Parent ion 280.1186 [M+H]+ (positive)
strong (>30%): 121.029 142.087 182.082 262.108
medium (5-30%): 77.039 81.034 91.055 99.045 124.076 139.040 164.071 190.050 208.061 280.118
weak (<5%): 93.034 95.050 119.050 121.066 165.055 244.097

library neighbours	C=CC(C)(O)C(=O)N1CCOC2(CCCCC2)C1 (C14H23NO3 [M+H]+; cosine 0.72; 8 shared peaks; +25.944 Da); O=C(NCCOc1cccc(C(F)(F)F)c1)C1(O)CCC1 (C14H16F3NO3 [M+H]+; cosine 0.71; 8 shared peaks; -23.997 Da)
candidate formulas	C14H17NO5 (+2.3 ppm), C12H22FNOS2 (-4.9 ppm), C11H21NO5S (-9.7 ppm); 19 CHNOPSFCl formulas within 10 ppm
formula	C14H17NO5
precursor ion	C14H18NO5+
fragments	262.108 C14H16NO4+; 182.082 C9H12NO3+; 142.087 C7H12NO2+
smiles	O=C(O)c1ccc(OCCNC(=O)C2CC(O)C2)cc1
instrument	Bruker timsTOF Pro 2
collision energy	stepped 20/40/60 eV
ccs	169.9
